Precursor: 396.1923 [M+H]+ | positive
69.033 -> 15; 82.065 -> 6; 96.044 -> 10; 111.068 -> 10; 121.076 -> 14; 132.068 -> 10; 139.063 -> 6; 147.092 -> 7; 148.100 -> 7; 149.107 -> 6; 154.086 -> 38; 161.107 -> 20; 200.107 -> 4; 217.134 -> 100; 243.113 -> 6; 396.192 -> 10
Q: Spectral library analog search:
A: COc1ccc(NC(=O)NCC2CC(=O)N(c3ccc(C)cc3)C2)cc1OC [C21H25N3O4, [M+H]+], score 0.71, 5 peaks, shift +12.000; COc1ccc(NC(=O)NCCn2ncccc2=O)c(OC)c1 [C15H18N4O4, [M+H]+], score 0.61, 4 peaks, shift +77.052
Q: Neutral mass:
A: 395.1845
Q: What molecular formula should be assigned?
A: C22H25N3O4
Q: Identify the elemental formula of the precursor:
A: C22H26N3O4+
Q: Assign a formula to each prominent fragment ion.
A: 217.134 C13H17N2O+; 161.107 C10H13N2+; 154.086 C8H12NO2+
Q: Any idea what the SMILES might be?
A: COc1cc(NC(=O)Nc2ccc3c(c2)CCCN3C(=O)C2CC2)cc(OC)c1
Q: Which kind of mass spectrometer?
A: Orbitrap ID-X, MSn scans merged into one pseudo-MS2
Q: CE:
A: stepped or merged NCE 20/30/40/60
